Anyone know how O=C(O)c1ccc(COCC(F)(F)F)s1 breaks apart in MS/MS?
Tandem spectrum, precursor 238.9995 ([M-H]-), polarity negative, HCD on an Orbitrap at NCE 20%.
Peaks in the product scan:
m 5–30 % | 99.006	97.011	68.995	238.999
s > 30 % | 195.009
